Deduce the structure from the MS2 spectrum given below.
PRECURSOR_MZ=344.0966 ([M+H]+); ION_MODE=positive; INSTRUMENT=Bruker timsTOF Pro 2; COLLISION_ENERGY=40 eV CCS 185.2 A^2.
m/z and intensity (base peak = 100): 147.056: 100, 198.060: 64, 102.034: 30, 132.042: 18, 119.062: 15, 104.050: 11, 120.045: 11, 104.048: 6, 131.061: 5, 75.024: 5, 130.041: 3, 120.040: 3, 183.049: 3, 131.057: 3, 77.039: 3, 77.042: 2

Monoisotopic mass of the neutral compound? 343.0881
Precursor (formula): C16H12F2N5O2+
Peak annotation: 104.048 C7H6N+; 102.034 C7H4N+
Identify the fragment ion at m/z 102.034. C7H4N+
Neutral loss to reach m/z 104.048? C9H6F2N4O2
Characteristic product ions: 77.039 = phenyl
Empirical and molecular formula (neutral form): C16H11F2N5O2
How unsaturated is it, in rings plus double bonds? 13
What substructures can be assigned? nitrile, benzene ring
Inferred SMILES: c1cc(-n2nnnc2COc2ccc(C#N)cc2)ccc1OC(F)F
Common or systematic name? 4-({1-[4-(difluoromethoxy)phenyl]-1H-1,2,3,4-tetrazol-5-yl}methoxy)benzonitrile
